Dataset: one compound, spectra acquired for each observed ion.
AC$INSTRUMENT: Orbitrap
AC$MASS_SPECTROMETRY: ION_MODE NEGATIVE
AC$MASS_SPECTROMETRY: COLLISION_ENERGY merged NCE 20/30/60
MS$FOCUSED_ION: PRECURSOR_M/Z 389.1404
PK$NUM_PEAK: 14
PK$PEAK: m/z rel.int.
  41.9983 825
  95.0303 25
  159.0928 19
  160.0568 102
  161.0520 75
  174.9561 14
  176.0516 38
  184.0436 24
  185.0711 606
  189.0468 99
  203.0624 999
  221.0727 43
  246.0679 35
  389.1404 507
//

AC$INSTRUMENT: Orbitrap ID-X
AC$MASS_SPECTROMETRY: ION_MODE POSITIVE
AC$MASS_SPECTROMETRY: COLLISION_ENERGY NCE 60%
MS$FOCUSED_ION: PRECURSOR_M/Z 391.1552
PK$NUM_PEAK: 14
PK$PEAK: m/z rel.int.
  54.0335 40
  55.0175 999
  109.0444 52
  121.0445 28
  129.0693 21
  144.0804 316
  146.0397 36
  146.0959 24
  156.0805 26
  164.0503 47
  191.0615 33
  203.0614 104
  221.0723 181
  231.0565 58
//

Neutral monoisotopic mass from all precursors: 390.1477 from 389.1404 as [M-H]-, 390.1479 from 391.1552 as [M+H]+.
1. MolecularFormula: C22H19FN4O2
2. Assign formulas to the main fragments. from the [M+H]+ precursor, 231.0565 C12H8FN2O2+, 203.0614 C11H8FN2O+, 144.0804 C10H10N+, 109.0444 C7H6F+, 55.0175 C3H3O+
3. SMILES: O=C(Cn1cnc(-c2ccc(F)cc2)cc1=O)NCCc1c[nH]c2ccccc12
